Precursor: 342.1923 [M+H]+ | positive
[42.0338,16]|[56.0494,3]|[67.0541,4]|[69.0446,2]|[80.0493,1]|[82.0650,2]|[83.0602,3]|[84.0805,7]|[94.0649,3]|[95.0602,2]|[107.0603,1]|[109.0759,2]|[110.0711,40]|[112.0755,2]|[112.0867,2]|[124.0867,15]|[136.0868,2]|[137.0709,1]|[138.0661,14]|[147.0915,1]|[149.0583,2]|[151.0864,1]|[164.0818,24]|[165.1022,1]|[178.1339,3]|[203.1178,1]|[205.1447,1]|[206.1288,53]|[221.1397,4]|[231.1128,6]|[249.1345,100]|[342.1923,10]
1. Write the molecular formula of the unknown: C18H23N5O2
2. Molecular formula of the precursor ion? C18H24N5O2+
3. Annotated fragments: 249.1345 C12H17N4O2+; 206.1288 C11H16N3O+; 110.0711 C5H8N3+
4. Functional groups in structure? amide, urea, benzene ring, piperidine, pyrazole
5. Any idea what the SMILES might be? CN(C(=O)C1CCCN(C(=O)Nc2ccccc2)C1)c1cnn(C)c1
6. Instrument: Orbitrap ID-X, MSn scans merged into one pseudo-MS2
7. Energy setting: stepped or merged NCE 15/20/40/60
